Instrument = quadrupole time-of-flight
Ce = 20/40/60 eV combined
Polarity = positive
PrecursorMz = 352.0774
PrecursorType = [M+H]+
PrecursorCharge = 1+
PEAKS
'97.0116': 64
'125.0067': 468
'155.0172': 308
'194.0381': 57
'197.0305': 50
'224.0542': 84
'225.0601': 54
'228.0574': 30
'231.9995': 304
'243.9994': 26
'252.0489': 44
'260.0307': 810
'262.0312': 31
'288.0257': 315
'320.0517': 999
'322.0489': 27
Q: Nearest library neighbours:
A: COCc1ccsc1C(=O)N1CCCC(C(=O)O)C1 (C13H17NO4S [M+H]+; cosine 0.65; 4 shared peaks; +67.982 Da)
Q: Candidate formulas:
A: C17H18ClNO3S (+1.5 ppm), C8H23ClN5O2PS2 (-5.1 ppm), C14H14ClN5O4 (-9.4 ppm), C9H19ClFN3O6S (+9.7 ppm); 111 CHNOPSFCl formulas within 10 ppm
Q: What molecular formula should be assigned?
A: C17H18ClNO3S
Q: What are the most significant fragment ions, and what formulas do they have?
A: 320.0517 C16H15ClNO2S+; 288.0257 C15H11ClNOS+; 260.0307 C14H11ClNS+; 231.9995 C12H7ClNS+; 224.0542 C14H10NS+; 155.0172 C7H7O2S+; 125.0067 C6H5OS+; 97.0116 C5H5S+
Q: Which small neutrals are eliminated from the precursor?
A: CH4O (methanol) to 320.0517
Q: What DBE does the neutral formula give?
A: 9
Q: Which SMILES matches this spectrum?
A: c1(Cl)ccc(OC)c2c1CCCN2C(=O)c1sccc1COC
